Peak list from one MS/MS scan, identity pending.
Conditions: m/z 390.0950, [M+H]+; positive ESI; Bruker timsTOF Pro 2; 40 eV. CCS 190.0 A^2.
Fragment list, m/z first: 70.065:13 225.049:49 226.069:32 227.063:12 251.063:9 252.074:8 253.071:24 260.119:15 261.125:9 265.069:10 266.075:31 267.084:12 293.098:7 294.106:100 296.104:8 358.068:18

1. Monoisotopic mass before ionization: 389.0868
2. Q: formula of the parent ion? C18H20N3O3S2+
3. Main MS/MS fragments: 294.106 C17H16N3S+, 266.075 C15H12N3S+, 225.049 C13H9N2S+
4. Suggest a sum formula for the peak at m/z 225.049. C13H9N2S+
5. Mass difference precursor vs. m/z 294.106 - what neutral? CH4O3S
6. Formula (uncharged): C18H19N3O3S2
7. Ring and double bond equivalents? 11
8. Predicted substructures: methoxy, aniline nitrogen, benzene ring, thiophene, pyrimidine
9. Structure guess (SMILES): COCc1nc(N2CCS(=O)(=O)CC2)c2c(-c3ccccc3)csc2n1
